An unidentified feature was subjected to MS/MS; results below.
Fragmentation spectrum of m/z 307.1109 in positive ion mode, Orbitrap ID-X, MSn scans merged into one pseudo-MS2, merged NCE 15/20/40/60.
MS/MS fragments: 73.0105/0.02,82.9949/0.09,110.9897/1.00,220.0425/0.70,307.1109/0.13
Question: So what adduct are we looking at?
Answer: [M+H]+
Question: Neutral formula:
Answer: C15H18N2O3S
Question: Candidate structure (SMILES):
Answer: O=C(NCC(c1ccco1)N1CCOCC1)c1ccsc1
